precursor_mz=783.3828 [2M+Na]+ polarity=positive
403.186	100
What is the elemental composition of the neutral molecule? C20H24N6O2
Can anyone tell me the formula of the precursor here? C40H48N12NaO4+
Instrument: Bruker timsTOF Pro 2
Energy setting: 20 eV
CCS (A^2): 275.9
